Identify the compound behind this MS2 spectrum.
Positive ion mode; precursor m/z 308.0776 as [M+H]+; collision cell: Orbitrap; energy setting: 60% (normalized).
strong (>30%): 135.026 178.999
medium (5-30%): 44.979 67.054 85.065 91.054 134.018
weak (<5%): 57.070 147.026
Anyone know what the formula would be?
C15H17NO2S2
What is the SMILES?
O=C(NCc1cc(-c2ccsc2)cs1)C1CCOCC1
